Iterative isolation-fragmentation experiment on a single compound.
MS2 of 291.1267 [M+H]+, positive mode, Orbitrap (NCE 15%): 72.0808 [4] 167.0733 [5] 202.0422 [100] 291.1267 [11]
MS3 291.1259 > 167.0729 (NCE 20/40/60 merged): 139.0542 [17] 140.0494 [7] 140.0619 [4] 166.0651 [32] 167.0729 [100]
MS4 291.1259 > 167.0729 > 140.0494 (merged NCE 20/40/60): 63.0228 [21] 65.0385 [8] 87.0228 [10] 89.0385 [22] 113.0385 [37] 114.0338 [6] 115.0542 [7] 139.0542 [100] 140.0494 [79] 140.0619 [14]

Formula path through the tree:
C16H20ClN2O+ -(C4H11ClNO)-> C12H9N+ -(C2H3)-> C10H6N+
Formula: C16H19ClN2O
Name: carbinoxamine
Smiles: N(C)(C)CCOC(c1ccc(Cl)cc1)c1ccccn1
